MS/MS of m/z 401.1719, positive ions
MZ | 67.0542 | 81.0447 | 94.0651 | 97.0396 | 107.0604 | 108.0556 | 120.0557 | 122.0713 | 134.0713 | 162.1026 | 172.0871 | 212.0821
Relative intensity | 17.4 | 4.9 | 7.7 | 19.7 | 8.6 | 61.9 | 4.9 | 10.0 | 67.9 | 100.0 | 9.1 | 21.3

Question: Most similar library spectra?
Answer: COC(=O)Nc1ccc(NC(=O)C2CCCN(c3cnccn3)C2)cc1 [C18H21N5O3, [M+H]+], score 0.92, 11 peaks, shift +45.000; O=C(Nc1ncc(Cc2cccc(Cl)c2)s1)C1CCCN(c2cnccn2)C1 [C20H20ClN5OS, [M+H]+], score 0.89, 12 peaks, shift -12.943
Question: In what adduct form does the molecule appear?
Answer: [M+H]+
Question: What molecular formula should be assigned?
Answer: C22H20N6O2
Question: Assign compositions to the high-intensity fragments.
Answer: 212.0821 C12H10N3O+, 162.1026 C9H12N3+, 134.0713 C7H8N3+, 122.0713 C6H8N3+, 108.0556 C5H6N3+, 107.0604 C6H7N2+, 97.0396 C4H5N2O+, 67.0542 C5H7+
Question: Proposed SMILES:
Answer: c1cncc(Oc2ccc(-c3noc(C4CCCN(c5cnccn5)C4)n3)cc2)c1
Question: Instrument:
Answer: Orbitrap ID-X
Question: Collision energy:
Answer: NCE 60
